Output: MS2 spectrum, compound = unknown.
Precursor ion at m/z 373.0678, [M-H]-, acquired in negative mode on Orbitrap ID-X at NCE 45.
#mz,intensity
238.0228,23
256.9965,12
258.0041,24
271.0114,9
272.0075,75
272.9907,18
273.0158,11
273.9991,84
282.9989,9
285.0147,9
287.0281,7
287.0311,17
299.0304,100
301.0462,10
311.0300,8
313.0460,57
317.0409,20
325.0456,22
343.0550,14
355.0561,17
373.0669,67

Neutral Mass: 374.0757
Precursor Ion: C15H13ClF3N4O2-
Formula: C15H14ClF3N4O2
Rdbe: 9
Smiles: Cc1[nH]c2c(N3CCOC(CO)C3)c(C#N)c(C(F)(F)F)nc2c1Cl
